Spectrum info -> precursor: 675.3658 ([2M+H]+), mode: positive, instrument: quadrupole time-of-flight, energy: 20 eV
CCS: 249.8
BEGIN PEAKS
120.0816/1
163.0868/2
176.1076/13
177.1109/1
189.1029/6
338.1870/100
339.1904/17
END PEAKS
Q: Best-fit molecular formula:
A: C20H23N3O2
Q: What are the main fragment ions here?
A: 338.1870 C20H24N3O2+; 189.1029 C11H13N2O+; 176.1076 C11H14NO+
Q: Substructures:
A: amide, urea, benzene ring
Q: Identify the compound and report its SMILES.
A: CCC(=O)Nc1ccc(C(C)NC(=O)N2Cc3ccccc3C2)cc1
